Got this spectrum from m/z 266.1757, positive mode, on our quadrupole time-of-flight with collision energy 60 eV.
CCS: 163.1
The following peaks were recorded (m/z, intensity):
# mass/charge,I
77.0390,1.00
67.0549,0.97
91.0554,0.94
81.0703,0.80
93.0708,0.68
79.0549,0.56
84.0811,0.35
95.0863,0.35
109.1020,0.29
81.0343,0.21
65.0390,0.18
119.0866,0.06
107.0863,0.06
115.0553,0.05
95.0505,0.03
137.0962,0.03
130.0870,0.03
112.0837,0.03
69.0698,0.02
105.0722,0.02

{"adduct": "[M+H]+", "formula": "C15H23NO3", "smiles": "C(=O)(C=C1CCC(C)CC1)N1CCCC(C(=O)O)C1", "name": "1-[2-(4-methylcyclohexylidene)acetyl]piperidine-3-carboxylic acid"}
